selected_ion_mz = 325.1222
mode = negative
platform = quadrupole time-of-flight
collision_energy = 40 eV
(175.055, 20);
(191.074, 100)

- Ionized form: [M-H]-
- What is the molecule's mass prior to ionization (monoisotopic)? 326.1291
- Which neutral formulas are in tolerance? C16H15FN6O (+1.0 ppm), C11H18N8O2S (+6.5 ppm), C13H27O5PS (-6.8 ppm), C7H18F4N6O4 (-9.5 ppm); 53 CHNOPSFCl formulas within 10 ppm
- Anyone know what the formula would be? C16H15FN6O
- Parent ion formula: C16H14FN6O-
- Structure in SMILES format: O=C(NCc1ccncc1)NCc1nc(-c2ccc(F)cc2)n[nH]1
